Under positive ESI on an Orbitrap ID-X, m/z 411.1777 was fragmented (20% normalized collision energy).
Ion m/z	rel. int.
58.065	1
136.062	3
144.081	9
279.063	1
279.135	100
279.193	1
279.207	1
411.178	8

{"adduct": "[M+H]+", "formula": "C20H22N6O4", "fragments": "279.135 C15H15N6+, 144.081 C10H10N+, 136.062 C5H6N5+", "neutral_losses": "C5H8O4 (an anhydropentose) to 279.135", "diagnostic_ions": "136.062 = protonated adenine", "rdbe": "13", "smiles": "OCC1OC(n2cnc3c(NCCc4c[nH]c5ccccc45)ncnc32)C(O)C1O", "name": "A2AR-agonist-1"}
